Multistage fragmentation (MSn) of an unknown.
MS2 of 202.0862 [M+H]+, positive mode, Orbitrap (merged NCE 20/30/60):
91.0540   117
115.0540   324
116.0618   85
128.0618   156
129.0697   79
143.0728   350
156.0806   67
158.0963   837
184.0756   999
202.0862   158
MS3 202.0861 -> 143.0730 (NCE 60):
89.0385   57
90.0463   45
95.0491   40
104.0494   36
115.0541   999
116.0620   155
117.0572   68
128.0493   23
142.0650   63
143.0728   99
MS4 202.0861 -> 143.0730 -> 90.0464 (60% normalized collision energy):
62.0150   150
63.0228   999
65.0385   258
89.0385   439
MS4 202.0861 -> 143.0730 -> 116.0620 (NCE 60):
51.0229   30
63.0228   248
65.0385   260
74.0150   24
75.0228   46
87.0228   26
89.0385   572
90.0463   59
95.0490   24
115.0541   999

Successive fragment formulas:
C12H12NO2+ -(C2H3O2)-> C10H9N+ -(C3H3N)-> C7H6+
C12H12NO2+ -(C2H3O2)-> C10H9N+ -(CHN)-> C9H8+
Which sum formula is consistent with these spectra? C12H11NO2. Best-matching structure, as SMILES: c1(-c2ccccc2)c(C(=O)O)ccn1C.
